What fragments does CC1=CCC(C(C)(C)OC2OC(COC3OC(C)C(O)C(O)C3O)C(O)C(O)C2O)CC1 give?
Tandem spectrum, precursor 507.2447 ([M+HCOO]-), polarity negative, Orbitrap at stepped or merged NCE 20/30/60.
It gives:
#ProductMz,height
44.998,0.368
59.014,0.415
71.014,0.457
73.029,0.218
83.014,0.093
85.029,0.267
89.024,0.098
101.024,0.320
113.024,0.150
161.046,0.636
315.180,1.000
461.237,0.969
